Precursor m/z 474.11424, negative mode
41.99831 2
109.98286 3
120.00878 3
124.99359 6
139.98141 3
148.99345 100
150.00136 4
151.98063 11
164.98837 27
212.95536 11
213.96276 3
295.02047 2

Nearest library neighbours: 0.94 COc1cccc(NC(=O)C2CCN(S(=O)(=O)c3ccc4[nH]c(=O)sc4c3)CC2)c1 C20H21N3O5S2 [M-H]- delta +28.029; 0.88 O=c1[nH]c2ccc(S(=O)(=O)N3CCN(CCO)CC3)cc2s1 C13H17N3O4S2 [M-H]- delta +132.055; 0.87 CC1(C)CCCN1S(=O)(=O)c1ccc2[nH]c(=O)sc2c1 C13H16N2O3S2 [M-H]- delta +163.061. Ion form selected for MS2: [M-H]-. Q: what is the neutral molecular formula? C22H25N3O5S2. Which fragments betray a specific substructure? 41.99831 = cyanate. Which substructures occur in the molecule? amide, sulfonamide, benzene ring, piperidine, thiazole. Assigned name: N-[(4-ETHOXYPHENYL)METHYL]-1-[(2-OXO-2,3-DIHYDRO-1,3-BENZOTHIAZOL-6-YL)SULFONYL]PIPERIDINE-4-CARBOXAMIDE. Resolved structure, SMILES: CCOc1ccc(CNC(=O)C2CCN(S(=O)(=O)c3ccc4[nH]c(=O)sc4c3)CC2)cc1. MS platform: Orbitrap ID-X. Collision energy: NCE 60%.
